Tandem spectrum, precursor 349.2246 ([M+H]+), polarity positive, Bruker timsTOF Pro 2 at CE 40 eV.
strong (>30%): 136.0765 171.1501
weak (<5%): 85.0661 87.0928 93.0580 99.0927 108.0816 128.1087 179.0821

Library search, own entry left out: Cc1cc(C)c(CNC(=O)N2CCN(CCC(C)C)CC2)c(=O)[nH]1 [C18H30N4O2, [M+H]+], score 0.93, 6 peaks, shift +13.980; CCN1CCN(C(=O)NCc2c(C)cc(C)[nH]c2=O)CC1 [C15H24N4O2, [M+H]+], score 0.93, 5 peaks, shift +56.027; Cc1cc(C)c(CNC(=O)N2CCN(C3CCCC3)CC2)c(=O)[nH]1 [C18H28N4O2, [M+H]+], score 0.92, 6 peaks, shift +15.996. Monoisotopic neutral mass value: 348.2161. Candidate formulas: C11H28N10OS (+1.4 ppm), C18H28N4O3 (+3.4 ppm), C15H32N4O3S (-6.3 ppm), C13H26F2N8O (-7.0 ppm), C23H28N2O (-8.2 ppm); 20 CHNOPSFCl formulas within 10 ppm. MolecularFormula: C18H28N4O3. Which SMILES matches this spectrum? Cc1cc(C)c(CNC(=O)N2CCN(CC3CCCO3)CC2)c(=O)[nH]1. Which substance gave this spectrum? N-[(4,6-dimethyl-2-oxo-1,2-dihydropyridin-3-yl)methyl]-4-[(oxolan-2-yl)methyl]piperazine-1-carboxamide.
